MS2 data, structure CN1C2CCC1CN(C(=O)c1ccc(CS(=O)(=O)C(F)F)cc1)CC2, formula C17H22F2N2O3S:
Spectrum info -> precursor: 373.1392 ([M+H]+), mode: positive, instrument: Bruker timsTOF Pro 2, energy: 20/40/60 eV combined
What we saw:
83.0742 4
89.0399 3
90.0475 12
98.0975 4
118.0423 23
230.1786 3
233.0086 4
258.1736 43
373.1414 100
Collision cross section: 188.5
